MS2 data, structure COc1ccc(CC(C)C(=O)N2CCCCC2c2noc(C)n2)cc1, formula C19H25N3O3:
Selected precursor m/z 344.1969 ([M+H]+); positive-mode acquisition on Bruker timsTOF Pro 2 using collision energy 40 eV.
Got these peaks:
above 30% of base peak at m/z 84.0812, 121.0652.
5-30% at m/z 149.0968, 168.1137.
below 5% at m/z 91.0545.
